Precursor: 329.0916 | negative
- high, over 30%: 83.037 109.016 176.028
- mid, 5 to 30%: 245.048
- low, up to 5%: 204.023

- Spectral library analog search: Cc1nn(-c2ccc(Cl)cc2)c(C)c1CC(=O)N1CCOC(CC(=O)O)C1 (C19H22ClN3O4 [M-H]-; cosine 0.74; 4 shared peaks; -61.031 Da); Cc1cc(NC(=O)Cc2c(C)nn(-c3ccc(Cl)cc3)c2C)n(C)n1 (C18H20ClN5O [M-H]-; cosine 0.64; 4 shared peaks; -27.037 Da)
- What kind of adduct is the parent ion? [M-H]-
- Possible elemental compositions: C15H15ClN6O (-2.2 ppm), C15H14N4O5 (+7.4 ppm), C14H20Cl2N4O (-7.7 ppm); 74 CHNOPSFCl formulas within 10 ppm
- Which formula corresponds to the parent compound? C15H15ClN6O
- Top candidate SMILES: Cc1nn(-c2ccc(Cl)cc2)c(C)c1CC(=O)Nc1nnc[nH]1
- Instrument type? Bruker timsTOF Pro 2
- Collision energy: 40 eV
- Collision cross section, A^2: 183.7
